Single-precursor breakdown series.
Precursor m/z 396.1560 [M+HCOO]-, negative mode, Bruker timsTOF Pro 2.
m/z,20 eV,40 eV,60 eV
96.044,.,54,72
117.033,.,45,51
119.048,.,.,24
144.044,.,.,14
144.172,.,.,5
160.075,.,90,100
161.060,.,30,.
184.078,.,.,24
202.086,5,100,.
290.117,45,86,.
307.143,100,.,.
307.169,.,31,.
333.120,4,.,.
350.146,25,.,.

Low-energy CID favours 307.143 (C19H19N2O2-), whereas high-energy CID favours 160.075 (C10H10NO-).
Fragments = 307.143 C19H19N2O2-, 184.078 C12H10NO-, 160.075 C10H10NO-, 144.044 C9H6NO-, 117.033 C8H5O-
Formula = C20H21N3O3
Smiles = CC(NC(=O)CC(NC(N)=O)c1ccccc1)c1cc2ccccc2o1
Name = N-[1-(1-benzofuran-2-yl)ethyl]-3-(carbamoylamino)-3-phenylpropanamide
